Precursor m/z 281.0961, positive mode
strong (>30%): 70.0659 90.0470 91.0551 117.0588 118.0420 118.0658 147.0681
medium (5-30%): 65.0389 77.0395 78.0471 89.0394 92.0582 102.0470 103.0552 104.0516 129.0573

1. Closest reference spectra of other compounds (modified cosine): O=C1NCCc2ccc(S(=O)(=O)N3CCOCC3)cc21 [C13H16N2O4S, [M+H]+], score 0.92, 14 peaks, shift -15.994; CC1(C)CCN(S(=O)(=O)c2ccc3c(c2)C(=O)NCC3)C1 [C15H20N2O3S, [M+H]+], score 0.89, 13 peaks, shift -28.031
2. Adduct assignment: [M+H]+
3. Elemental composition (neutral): C13H16N2O3S
4. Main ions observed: 118.0658 C8H8N+; 118.0420 C8H6O+; 91.0551 C7H7+; 90.0470 C7H6+; 70.0659 C4H8N+
5. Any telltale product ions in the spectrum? 91.0551 = benzyl/tropylium, 77.0395 = phenyl, 70.0659 = pyrrolinium (proline/pyrrolidine immonium)
6. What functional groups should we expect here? lactam, sulfonamide, benzene ring, pyrrolidine
7. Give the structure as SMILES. O=C1NCCc2ccc(S(=O)(=O)N3CCCC3)cc21
8. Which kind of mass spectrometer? Bruker timsTOF Pro 2
9. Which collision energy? 60 eV
10. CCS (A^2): 166.0
